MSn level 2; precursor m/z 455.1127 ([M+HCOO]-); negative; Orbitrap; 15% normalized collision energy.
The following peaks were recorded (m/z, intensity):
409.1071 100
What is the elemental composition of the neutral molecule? C21H19ClN4O3. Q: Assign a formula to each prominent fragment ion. 409.1071 C21H18ClN4O3-. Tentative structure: CC(=O)Nc1cccc(C(C)=NNC(=O)c2c(-c3ccccc3Cl)noc2C)c1.
